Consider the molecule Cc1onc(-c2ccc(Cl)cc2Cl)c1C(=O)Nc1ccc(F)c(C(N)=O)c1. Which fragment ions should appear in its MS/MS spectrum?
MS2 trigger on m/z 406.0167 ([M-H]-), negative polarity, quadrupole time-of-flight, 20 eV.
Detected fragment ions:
m/z	I
233.0132	131
315.0365	71
315.0399	282
315.0469	89
343.0283	73
370.0378	1000
406.0126	139
